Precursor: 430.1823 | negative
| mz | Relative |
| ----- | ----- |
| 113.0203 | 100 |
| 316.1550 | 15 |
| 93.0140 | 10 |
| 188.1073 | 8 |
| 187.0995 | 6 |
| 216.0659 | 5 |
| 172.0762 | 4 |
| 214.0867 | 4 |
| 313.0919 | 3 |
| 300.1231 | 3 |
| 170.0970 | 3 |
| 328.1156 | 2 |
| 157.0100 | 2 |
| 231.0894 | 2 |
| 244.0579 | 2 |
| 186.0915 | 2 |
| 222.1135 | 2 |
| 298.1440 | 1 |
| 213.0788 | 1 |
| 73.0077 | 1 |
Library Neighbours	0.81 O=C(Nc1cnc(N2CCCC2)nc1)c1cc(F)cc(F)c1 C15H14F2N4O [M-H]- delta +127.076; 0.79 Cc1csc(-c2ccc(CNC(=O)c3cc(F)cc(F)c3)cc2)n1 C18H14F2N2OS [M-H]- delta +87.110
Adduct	[M-H]-
Neutral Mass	431.1908
Candidate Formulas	C18H29N3O9 (-1.9 ppm), C24H27F2NO4 (-2.9 ppm), C25H26ClN5 (+4.4 ppm); 64 CHNOPSFCl formulas within 5 ppm
Formula	C24H27F2NO4
Fragments	316.1550 C18H22NO4-; 188.1073 C12H14NO-; 187.0995 C12H13NO-; 113.0203 C6H3F2-; 93.0140 C6H2F-
Smiles	CC1=C(C(=O)OCC2CCCO2)C(c2ccc(F)c(F)c2)C2=C(CC(C)(C)CC2=O)N1
Instrument	Orbitrap ID-X
Collision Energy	NCE 60
